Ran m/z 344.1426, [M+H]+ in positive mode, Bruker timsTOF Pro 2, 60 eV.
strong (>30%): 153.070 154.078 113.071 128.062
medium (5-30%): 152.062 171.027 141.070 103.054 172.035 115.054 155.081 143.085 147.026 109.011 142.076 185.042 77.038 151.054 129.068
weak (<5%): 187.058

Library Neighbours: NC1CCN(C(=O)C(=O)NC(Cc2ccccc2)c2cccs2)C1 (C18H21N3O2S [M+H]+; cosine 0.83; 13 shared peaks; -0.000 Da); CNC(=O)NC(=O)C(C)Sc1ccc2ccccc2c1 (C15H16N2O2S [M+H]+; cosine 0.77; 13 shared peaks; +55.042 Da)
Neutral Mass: 343.1354
Formula: C18H21N3O2S
Fragments: 113.071 C5H9N2O+, 109.011 C6H5S+, 103.054 C8H7+
Smiles: O=C(CN1CCCNC1=O)NC(Cc1ccccc1)c1cccs1
